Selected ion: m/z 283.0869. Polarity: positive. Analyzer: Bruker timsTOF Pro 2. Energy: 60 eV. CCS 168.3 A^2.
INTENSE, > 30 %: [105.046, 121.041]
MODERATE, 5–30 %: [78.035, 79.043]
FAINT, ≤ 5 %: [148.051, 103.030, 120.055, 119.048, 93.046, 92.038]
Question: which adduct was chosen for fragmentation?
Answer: [M+H]+
Question: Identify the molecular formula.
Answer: C11H14N4O3S
Question: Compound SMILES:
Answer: CC(C)(NS(C)(=O)=O)c1nc(-c2ccncc2)no1
